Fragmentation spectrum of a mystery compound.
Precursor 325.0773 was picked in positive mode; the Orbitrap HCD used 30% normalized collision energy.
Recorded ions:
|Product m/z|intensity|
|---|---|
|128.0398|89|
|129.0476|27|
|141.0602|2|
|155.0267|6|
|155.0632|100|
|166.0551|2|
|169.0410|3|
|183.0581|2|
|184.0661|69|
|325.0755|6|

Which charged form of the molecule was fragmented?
[M+H]+
Calculate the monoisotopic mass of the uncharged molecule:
324.0699
What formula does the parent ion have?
C15H18ClN2O2S+
Note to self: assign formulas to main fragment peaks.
184.0661 C8H12N2OS+, 155.0632 C7H11N2S+, 128.0398 C5H8N2S+
What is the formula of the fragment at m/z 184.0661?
C8H12N2OS+
Product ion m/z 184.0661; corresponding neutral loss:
C7H6ClO
Composition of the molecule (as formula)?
C15H17ClN2O2S
How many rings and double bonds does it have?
8
Which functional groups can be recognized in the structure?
amide; benzene ring; thiazole; aryl chloride
Structure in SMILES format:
Cc1cc(Cl)ccc1OC(C)C(=O)Nc1nc(C)c(C)s1
Chemical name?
2-(4-chloro-2-methylphenoxy)-N-(4,5-dimethyl-1,3-thiazol-2-yl)propanamide
